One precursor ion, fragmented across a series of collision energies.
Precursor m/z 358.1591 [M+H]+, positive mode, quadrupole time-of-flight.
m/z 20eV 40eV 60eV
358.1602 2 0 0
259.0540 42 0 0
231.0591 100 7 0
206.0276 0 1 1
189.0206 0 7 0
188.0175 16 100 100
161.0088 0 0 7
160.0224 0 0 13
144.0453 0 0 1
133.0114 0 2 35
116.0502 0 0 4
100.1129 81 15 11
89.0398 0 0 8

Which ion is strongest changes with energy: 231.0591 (C12H11N2OS+) at the low end, 188.0175 (C10H6NOS+) at the high end.
Give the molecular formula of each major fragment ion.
259.0540 C13H11N2O2S+; 231.0591 C12H11N2OS+; 188.0175 C10H6NOS+; 160.0224 C9H6NS+; 100.1129 C6H14N+
What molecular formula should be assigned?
C19H23N3O2S
Please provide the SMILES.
CC(NC(=O)c1ncsc1-c1ccccc1)C(=O)N1CCCCC1C
